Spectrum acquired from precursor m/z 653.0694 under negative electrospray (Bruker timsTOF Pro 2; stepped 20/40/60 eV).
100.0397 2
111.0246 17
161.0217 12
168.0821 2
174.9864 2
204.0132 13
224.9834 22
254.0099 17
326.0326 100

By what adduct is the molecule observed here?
[2M-H]-
Elemental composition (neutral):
C11H12F3NO5S
Which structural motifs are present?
carboxylic acid; sulfonamide; benzene ring; aryl fluoride
Q: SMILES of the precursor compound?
CC(C(=O)O)N(C)S(=O)(=O)c1cc(F)ccc1OC(F)F
Which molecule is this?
2-[N-methyl-2-(difluoromethoxy)-5-fluorobenzenesulfonamido]propanoic acid
